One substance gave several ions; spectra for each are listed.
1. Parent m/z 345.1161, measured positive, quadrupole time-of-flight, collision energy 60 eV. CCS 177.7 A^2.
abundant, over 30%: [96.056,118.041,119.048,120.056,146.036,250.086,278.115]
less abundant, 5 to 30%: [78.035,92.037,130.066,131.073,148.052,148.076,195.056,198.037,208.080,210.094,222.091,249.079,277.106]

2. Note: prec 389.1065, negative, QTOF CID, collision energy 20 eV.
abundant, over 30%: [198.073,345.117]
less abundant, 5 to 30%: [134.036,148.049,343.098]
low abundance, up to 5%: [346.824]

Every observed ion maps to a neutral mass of 344.1088 from 345.1161 as [M+H]+; 344.1083 from 389.1065 as [M+HCOO]-.
Identify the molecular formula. C17H14F2N4O2
Dominant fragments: from the [M+HCOO]- precursor, 345.117 C17H15F2N4O2-
Annotation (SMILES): O=C(c1ccc2nncn2c1)N1CCCc2cc(OC(F)F)ccc21
